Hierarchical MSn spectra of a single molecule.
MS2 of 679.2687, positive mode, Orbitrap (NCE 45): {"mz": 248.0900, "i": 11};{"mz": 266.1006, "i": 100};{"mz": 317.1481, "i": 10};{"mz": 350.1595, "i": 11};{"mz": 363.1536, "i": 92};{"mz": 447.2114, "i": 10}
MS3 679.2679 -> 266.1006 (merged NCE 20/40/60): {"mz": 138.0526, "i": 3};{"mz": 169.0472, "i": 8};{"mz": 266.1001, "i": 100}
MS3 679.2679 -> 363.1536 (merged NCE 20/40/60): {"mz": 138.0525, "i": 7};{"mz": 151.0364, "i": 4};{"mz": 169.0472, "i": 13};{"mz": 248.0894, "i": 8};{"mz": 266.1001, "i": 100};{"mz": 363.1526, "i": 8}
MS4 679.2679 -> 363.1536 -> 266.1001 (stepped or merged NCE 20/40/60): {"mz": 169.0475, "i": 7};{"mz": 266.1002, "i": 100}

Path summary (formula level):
C30H44N2NaO14+ -(C19H27NO9)-> C11H17NNaO5+
C30H44N2NaO14+ -(C14H20O8)-> C16H24N2NaO6+ -(C5H7NO)-> C11H17NNaO5+
{"adduct": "[M+Na]+", "formula": "C30H44N2O14", "name": "amyloid P-IN-1", "smiles": "O=C(OCOC(=O)C1CCCN1C(=O)CCCCC(=O)N1CCCC1C(=O)OCOC(=O)OC1CCOCC1)OC1CCOCC1"}
